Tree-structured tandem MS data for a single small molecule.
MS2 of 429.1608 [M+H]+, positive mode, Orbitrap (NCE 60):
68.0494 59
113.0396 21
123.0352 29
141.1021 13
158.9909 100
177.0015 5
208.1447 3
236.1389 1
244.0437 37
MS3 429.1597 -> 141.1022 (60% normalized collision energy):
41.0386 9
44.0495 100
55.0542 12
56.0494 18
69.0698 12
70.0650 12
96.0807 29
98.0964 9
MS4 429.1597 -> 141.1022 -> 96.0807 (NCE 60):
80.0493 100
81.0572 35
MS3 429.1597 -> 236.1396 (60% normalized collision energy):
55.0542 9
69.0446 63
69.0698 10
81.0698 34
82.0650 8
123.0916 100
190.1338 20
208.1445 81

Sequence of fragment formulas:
C18H26FN4O5S+ -(C11H13FN2O4S)-> C7H13N2O+ -(CH3NO)-> C6H10N+
C18H26FN4O5S+ -(C6H8FNO3S)-> C12H18N3O2+
Predicted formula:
C18H25FN4O5S
Suggested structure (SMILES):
N1(S(=O)(=O)c2ccc(F)cc2)CC(O)CC1C(=O)NCC1CCCN(C(N)=O)C1
